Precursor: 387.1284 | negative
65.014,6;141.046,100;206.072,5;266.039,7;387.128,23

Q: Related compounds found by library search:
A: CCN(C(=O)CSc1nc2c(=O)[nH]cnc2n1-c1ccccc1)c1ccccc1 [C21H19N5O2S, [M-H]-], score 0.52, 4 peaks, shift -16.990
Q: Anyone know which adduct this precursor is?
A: [M-H]-
Q: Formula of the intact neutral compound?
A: C22H20N4OS
Q: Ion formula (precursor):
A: C22H19N4OS-
Q: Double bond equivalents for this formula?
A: 15
Q: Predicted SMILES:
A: c1c(-c2nc(C(=O)N3CCN(c4ccccc4)CC3)cs2)[nH]c2ccccc12
Q: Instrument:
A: Orbitrap ID-X, MSn scans merged into one pseudo-MS2
Q: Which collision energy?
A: NCE 20/40/60 merged
